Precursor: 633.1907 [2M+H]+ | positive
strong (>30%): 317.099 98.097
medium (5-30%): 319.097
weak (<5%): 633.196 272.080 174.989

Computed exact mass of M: 316.0915. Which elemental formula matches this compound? C13H20N2O3S2. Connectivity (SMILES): CS(=O)(=O)c1ccc(CNC(=O)C2CCCCCN2)s1. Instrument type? Bruker timsTOF Pro 2. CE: stepped 20/40/60 eV. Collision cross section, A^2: 225.7.
